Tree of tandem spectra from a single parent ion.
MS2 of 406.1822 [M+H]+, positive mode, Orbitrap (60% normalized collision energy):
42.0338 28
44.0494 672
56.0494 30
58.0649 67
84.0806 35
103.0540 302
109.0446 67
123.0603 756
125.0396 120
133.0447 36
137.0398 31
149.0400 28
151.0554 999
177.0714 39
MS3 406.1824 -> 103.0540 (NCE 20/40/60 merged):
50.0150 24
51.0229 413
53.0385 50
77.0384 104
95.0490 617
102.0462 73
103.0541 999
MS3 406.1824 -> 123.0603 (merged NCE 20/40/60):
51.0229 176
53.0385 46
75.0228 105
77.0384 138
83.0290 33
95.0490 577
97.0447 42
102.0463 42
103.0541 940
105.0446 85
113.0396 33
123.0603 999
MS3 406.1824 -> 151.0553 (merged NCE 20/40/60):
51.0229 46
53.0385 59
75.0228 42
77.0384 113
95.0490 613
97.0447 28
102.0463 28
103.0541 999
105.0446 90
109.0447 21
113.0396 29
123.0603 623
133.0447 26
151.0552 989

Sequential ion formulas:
C22H26F2NO4+ -(C14H19F2NO4)-> C8H7+
C22H26F2NO4+ -(C14H18FNO4)-> C8H8F+
C22H26F2NO4+ -(C13H18FNO3)-> C9H8FO+
{"formula": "C22H25F2NO4", "smiles": "OC(CNCC(O)C1CCc2cc(F)ccc2O1)C1CCc2cc(F)ccc2O1", "name": "Levonebivolol"}
